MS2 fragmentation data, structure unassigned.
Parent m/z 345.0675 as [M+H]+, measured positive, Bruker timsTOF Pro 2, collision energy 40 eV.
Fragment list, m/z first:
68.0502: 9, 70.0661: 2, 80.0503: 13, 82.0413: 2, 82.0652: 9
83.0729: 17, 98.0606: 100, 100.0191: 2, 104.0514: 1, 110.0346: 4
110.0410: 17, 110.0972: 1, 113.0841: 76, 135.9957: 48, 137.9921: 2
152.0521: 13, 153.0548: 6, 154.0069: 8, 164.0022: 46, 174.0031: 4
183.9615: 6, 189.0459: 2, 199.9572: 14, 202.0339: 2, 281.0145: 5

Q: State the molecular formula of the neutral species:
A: C14H17ClN2O4S
Q: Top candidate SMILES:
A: COCC1CC(OC)CN1S(=O)(=O)c1ccc(C#N)c(Cl)c1
